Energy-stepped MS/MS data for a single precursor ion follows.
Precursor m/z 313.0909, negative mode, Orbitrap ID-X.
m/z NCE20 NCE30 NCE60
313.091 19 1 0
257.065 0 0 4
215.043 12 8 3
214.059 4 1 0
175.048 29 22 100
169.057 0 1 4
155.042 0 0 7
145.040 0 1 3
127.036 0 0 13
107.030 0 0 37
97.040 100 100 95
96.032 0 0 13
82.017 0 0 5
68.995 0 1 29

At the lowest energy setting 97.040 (C4H5N2O-) is the base peak; at the highest, 175.048 (C7H6F3N2-) is.
{"adduct": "[M-H]-", "fragments": "175.048 C7H6F3N2-; 97.040 C4H5N2O-; 96.032 C4H4N2O-; 68.995 CF3-", "formula": "C13H13F3N4O2", "name": "2-[5-cyclopropyl-3-(trifluoromethyl)-1H-pyrazol-1-yl]-N-(5-methyl-3-isoxazolyl)acetamide", "smiles": "Cc1cc(NC(=O)Cn2nc(C(F)(F)F)cc2C2CC2)no1"}
